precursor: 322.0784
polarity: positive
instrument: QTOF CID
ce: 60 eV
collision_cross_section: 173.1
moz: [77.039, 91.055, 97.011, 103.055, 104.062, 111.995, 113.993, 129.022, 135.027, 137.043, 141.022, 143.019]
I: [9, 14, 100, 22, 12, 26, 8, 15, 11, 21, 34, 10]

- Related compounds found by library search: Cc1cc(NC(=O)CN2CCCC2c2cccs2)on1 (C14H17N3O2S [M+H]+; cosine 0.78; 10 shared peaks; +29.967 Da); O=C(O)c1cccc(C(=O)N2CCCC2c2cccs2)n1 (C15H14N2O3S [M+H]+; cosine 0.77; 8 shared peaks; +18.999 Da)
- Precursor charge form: [M+H]+
- Composition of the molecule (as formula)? C15H16ClN3OS
- Fragment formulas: 141.022 C6H6ClN2+; 137.043 C8H9S+; 135.027 C8H7S+; 129.022 C5H6ClN2+; 111.995 C5H3ClN+; 97.011 C5H5S+
- double_bond_equivalents: 9
- Can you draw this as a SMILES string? O=C(CN1CCCC1c1cccs1)Nc1ccc(Cl)cn1
